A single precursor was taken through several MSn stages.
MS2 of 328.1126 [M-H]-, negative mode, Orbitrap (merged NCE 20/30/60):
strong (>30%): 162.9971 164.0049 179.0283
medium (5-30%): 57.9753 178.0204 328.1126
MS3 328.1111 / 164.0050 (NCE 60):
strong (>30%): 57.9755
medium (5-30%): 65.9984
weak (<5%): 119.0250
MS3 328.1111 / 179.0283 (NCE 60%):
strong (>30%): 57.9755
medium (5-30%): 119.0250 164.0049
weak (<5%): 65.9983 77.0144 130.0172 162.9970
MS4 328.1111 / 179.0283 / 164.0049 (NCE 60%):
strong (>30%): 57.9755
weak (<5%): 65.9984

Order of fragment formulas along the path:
C17H18N3O2S-, minus C10H14NO gives C7H4N2OS-
C17H18N3O2S-, minus C9H11NO gives C8H7N2OS-, minus CH3 gives C7H4N2OS-
Formula	C17H19N3O2S
Class	Organoheterocyclic compounds / Benzimidazoles
Smiles	COc1ccc2nc(SCc3ncc(C)c(OC)c3C)[nH]c2c1
Name	Ufiprazole
